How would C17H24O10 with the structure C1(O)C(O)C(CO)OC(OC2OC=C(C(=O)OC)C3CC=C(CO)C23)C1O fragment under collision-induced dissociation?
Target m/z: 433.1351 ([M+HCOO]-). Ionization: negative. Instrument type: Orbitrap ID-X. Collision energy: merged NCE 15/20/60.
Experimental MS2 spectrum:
225.0763 [100] = C11H13O5-, 44.9977 [35] = CHO2-, 123.0447 [25] = C7H7O2-, 101.0240 [20] = C4H5O3-, 433.1348 [12], 68.9978 [11] = C3HO2-, 387.1289 [8] = C17H23O10-, 147.0448 [4] = C9H7O2-
